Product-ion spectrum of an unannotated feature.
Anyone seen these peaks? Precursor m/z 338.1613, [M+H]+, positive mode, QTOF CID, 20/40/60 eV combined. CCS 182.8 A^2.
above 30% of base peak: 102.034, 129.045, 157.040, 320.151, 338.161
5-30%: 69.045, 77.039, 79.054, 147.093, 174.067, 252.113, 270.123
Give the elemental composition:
C18H19N5O2
Structure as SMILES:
O=C(NC1CC(Cn2cccn2)CC1O)c1cnc2cccnc2c1
Name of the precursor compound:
rac-N-[(1R,2R)-2-hydroxy-4-[(1H-pyrazol-1-yl)methyl]cyclopentyl]-1,5-naphthyridine-3-carboxamide
